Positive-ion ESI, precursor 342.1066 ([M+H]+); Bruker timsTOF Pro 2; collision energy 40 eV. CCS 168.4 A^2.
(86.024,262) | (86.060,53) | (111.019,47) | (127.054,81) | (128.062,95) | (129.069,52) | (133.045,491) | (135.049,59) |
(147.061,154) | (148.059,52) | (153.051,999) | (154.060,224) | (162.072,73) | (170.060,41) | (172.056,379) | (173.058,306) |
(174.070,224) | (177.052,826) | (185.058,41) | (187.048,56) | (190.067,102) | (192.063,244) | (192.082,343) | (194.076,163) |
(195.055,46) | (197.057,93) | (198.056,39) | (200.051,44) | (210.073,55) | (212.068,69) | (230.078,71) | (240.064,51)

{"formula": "C15H14F3N3O3", "smiles": "Cc1nc(C(=O)N2CC(O)CC2c2ccccc2C(F)(F)F)no1"}
